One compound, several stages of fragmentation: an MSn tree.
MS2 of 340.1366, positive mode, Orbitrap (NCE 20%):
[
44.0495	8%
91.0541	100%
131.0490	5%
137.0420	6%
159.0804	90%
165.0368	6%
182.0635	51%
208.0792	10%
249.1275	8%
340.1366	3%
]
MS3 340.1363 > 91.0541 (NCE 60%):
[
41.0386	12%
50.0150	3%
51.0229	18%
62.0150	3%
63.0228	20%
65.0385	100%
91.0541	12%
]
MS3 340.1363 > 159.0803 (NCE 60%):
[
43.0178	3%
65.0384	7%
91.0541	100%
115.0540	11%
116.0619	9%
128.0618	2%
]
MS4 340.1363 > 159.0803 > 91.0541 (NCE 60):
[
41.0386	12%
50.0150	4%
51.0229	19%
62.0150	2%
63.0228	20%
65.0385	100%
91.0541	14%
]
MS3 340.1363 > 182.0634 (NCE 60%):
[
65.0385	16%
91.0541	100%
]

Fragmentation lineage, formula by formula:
C20H22NO2S+ -(C13H15NO2S)-> C7H7+
C20H22NO2S+ -(C9H11NOS)-> C11H11O+ -(C4H4O)-> C7H7+
C20H22NO2S+ -(C11H10O)-> C9H12NOS+
adduct	[M+H]+
formula	C20H21NO2S
smiles	c1ccccc1CSCC(=O)NC(C)Cc1cc2ccccc2o1
